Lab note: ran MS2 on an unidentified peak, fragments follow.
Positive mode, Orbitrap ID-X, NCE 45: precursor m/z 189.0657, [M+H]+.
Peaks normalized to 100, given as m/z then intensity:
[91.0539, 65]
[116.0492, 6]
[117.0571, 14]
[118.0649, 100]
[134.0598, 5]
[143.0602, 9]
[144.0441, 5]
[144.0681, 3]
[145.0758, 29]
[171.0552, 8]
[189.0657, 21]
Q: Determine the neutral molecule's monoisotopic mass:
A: 188.0586
Q: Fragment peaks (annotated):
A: 171.0552 C10H7N2O+; 145.0758 C9H9N2+; 144.0681 C9H8N2+; 143.0602 C9H7N2+
Q: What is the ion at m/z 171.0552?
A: C10H7N2O+
Q: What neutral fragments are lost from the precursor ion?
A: H2O (water) to 171.0552; CO2 (carbon dioxide) to 145.0758; CH2O2 (formic acid (or H2O + CO)) to 143.0602
Q: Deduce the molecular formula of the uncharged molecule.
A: C10H8N2O2
Q: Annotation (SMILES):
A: O=C(O)c1ccc(-c2cnc[nH]2)cc1
Q: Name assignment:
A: 4-(1H-Imidazol-4-yl)benzoic Acid
